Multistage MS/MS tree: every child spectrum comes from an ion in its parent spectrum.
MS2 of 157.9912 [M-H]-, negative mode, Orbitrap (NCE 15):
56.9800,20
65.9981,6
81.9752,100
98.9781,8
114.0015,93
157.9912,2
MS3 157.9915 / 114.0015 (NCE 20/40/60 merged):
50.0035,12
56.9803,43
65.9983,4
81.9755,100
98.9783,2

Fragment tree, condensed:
C5H4NO3S-, minus CO2 gives C4H4NOS-
Question: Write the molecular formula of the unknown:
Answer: C5H5NO3S
Question: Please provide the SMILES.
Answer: COc1cc(C(=O)O)sn1
Question: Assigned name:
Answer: 3-methoxy-1,2-thiazole-5-carboxylic acid
